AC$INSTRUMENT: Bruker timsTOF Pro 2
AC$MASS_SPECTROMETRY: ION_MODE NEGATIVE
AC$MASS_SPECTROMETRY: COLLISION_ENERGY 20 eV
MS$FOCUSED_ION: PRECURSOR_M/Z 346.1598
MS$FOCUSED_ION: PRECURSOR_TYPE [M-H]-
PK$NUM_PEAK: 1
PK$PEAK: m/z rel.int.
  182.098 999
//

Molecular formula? C18H25N3O2S. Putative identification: N,N-diethyl-4-(2-methyl-1H-indol-3-yl)-1,2,3,6-tetrahydropyridine-1-sulfonamide. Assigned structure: CCN(CC)S(=O)(=O)N1CC=C(c2c(C)[nH]c3ccccc23)CC1.
